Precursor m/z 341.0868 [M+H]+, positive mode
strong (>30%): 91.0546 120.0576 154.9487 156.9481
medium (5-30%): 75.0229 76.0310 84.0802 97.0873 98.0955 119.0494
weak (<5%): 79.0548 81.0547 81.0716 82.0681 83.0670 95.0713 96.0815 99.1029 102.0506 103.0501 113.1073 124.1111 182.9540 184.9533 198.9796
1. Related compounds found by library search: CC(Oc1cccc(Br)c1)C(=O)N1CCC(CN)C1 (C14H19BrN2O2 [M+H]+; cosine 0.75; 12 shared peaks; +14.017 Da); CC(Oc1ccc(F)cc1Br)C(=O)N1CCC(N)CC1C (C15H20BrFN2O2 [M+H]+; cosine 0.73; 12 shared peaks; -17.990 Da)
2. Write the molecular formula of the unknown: C15H21BrN2O2
3. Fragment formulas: 154.9487 C6H4Br+; 120.0576 C8H8O+; 119.0494 C8H7O+; 98.0955 C6H12N+; 97.0873 C6H11N+; 91.0546 C7H7+; 76.0310 C6H4+; 75.0229 C6H3+
4. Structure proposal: CC(Oc1cccc(Br)c1)C(=O)N1CCC(N)CC1C
5. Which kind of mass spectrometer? Bruker timsTOF Pro 2
6. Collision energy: 60 eV
7. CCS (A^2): 167.5
